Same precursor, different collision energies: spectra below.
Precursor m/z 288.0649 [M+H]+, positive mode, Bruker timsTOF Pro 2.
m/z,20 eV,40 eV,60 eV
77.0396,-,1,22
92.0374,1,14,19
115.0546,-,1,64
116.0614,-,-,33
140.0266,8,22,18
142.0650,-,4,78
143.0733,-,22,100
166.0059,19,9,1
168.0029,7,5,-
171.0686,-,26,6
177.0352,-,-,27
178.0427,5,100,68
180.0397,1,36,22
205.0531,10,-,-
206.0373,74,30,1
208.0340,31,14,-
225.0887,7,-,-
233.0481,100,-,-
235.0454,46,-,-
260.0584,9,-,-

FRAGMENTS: 166.0059 C8H5ClNO+; 140.0266 C7H7ClN+; 77.0396 C6H5+
FORMULA: C13H10ClN5O
SMILES: Cc1cc(Cl)ccc1NC(=O)c1ccc2nnnn2c1
